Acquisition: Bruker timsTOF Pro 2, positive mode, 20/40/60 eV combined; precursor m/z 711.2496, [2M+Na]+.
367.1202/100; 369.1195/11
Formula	C17H20N4O2S
